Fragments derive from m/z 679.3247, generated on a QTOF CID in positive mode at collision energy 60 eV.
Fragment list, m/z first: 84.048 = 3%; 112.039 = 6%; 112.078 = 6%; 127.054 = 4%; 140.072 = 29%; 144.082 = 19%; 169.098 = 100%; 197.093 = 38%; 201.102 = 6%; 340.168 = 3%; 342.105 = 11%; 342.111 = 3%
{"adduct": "[2M+H]+", "formula": "C19H21N3O3", "precursor_ion": "C38H43N6O6+", "fragments": "197.093 C9H13N2O3+; 169.098 C8H13N2O2+; 140.072 C7H10NO2+", "smiles": "CCN1CC(C(=O)NCC(=O)Nc2cccc3ccccc23)CC1=O"}
